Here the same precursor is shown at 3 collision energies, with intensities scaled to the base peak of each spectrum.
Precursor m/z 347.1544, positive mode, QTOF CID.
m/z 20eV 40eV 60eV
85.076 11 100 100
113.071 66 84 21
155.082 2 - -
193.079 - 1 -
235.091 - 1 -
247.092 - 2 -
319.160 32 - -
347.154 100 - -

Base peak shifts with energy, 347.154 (C17H23N4O2S+) first, then 85.076 (C4H9N2+) at the top of the ramp.
{"adduct": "[M+H]+", "formula": "C17H22N4O2S", "smiles": "N#Cc1c(NC(=O)CCN2CCNC(=O)C2)sc2c1CCCCC2"}
